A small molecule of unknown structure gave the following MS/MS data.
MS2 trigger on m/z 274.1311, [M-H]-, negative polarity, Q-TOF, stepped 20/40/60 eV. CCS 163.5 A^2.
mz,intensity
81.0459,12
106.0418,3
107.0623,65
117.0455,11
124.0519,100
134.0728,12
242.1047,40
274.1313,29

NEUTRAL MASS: 275.1382
PRECURSOR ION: C13H16N5O2-
FRAGMENTS: 242.1047 C12H12N5O-, 124.0519 C5H6N3O-, 107.0623 C6H7N2-
NEUTRAL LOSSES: CH4O (methanol) to 242.1047
FORMULA: C13H17N5O2
RDBE: 8
GROUPS: amide; methoxy; pyrrolidine; imidazole
SMILES: COC1CC(c2ncc[nH]2)N(C(=O)c2c[nH]c(C)n2)C1
